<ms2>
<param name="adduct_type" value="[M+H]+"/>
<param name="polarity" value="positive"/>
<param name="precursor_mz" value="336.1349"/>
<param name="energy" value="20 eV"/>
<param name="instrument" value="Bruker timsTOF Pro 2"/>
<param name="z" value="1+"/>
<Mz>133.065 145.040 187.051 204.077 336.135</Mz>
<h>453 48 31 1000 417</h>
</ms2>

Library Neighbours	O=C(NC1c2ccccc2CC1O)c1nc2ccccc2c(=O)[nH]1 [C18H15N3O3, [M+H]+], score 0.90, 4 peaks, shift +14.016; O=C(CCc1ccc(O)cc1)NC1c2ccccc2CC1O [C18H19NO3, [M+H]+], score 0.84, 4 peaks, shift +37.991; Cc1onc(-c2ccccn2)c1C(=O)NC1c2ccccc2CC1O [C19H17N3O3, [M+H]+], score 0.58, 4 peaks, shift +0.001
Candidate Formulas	C19H17N3O3 (+1.9 ppm), C11H18F5N3O3 (+2.4 ppm), C16H21ClF3NO (+3.7 ppm), C19H17F4N (-6.2 ppm), C15H23ClFNO4 (-7.0 ppm); 59 CHNOPSFCl formulas within 10 ppm
Formula	C19H17N3O3
Fragments	204.077 C10H10N3O2+, 145.040 C8H5N2O+, 133.065 C9H9O+
Smiles	Cc1onc(-c2cccnc2)c1C(=O)NC1c2ccccc2CC1O
